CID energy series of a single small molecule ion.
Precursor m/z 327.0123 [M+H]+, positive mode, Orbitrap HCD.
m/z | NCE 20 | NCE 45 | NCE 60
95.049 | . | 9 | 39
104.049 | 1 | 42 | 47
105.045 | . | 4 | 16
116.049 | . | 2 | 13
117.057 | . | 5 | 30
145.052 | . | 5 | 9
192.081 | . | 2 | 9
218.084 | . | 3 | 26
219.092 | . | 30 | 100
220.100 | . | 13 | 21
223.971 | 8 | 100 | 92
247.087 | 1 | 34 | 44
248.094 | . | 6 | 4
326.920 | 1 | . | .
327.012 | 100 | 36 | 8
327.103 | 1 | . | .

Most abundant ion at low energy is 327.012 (C16H12BrN2O+); at high energy it is 219.092 (C15H11N2+).
{"fragments": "247.087 C16H11N2O+, 220.100 C15H12N2+, 219.092 C15H11N2+, 218.084 C15H10N2+", "formula": "C16H11BrN2O", "smiles": "n1ccccc1-c1cc(Br)c(=O)n(-c2ccccc2)c1"}
